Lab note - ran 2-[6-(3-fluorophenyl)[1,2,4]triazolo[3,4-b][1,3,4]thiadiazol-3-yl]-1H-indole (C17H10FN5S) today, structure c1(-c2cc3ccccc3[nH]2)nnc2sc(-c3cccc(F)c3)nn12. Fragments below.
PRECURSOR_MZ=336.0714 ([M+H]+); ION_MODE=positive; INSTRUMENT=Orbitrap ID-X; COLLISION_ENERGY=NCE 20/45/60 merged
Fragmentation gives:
116.049 137 C8H6N+
139.001 101
142.052 116
143.060 999
187.032 21
215.038 28
336.071 634 C17H11FN5S+
